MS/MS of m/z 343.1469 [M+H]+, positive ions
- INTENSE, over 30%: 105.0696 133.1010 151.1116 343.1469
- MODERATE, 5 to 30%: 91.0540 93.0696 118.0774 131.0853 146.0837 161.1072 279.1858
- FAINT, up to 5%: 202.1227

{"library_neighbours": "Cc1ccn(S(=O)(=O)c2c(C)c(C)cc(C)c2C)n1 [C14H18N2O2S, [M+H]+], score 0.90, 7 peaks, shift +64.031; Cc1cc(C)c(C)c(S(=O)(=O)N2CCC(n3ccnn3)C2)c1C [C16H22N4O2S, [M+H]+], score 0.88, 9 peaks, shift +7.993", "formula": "C19H22N2O2S", "precursor_ion": "C19H23N2O2S+", "smiles": "Cc1cc2ncn(S(=O)(=O)c3c(C)c(C)cc(C)c3C)c2cc1C", "instrument": "Orbitrap ID-X", "collision_energy": "NCE 20/30/60 merged"}
